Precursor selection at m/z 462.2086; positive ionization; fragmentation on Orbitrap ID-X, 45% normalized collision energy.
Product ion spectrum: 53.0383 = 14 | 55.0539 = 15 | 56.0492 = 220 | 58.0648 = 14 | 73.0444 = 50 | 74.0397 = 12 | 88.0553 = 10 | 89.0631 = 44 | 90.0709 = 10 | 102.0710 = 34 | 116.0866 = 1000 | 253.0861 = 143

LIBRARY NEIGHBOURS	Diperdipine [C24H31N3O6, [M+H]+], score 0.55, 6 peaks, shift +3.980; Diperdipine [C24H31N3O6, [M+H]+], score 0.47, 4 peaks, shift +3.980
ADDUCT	[M+H]+
FORMULA	C28H28FNO4
PRECURSOR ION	C28H29FNO4+
FRAGMENTS	253.0861 C16H13O3+, 116.0866 C6H11FN+, 89.0631 C4H8FN+, 73.0444 C4H6F+, 56.0492 C3H6N+
RDBE	15
CLASS	Hydroxyflavonoids
SMILES	O(CCN1CC(CF)C1)c1ccc(C2Oc3ccc(O)cc3C(C)=C2c2cccc(O)c2)cc1
